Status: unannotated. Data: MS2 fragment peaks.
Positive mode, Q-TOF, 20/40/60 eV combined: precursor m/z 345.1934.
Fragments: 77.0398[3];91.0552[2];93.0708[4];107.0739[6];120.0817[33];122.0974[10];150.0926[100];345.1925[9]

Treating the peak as [M+H]+ leaves a neutral of 345.1934 - 1.0073 = 344.1861 Da.
Elemental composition C18H24N4O3 (+3.7 ppm, RDBE 9), picked from 41 formulas within 10 ppm.
Candidate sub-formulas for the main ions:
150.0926 C9H12NO+, loss of C9H13N3O2
122.0974 C8H12N+, loss of C10H13N3O3
120.0817 C8H10N+, loss of C10H15N3O3
107.0739 C7H9N+, loss of C11H16N3O3
77.0398 C6H5+, loss of C12H20N4O3
Substructure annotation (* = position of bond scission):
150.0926 *Cc1c(C)cc(C)nc1OC
122.0974 *Cc1c(C)cc(C)nc1*
120.0817 *Cc1c(C)cc(C)nc1*
107.0739 *c1nc(C)cc(C)c1*
Hence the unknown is COc1nc(C)cc(C)c1CN1CC2COCC2(c2nnc(C)o2)C1, corresponding to C18H24N4O3.
